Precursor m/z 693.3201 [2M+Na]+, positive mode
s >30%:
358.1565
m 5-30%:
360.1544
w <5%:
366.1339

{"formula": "C17H25N3O2S", "rdbe": "7", "instrument": "Bruker timsTOF Pro 2", "collision_energy": "40 eV", "ccs": "272.6"}
